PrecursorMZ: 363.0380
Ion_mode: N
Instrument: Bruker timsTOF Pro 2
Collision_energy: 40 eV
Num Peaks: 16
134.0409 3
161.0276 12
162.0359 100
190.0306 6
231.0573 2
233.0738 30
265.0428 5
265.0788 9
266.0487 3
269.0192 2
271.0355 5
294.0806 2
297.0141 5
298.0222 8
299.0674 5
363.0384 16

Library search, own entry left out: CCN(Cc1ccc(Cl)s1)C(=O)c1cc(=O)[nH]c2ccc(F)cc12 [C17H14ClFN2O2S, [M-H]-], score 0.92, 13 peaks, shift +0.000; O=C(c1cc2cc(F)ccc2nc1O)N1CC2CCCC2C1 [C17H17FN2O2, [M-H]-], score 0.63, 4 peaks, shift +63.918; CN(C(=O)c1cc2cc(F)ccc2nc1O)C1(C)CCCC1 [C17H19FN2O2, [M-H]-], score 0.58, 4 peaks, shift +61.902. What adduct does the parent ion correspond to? [M-H]-. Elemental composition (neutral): C17H14ClFN2O2S. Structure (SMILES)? CCN(Cc1ccc(Cl)s1)C(=O)c1cc(=O)[nH]c2cc(F)ccc12.
